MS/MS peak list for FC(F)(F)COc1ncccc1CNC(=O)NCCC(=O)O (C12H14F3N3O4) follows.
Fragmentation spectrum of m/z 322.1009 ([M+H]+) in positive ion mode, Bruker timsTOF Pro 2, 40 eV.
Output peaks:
90.055  12 C3H8NO2+ / 92.050  25 C6H6N+ / 110.041  2 / 162.053  5 C7H7F3N+ / 190.048  80 C8H7F3NO+ / 213.047  9 C9H7F2N2O2+ / 233.054  100 C9H8F3N2O2+
Ion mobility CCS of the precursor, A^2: 163.4
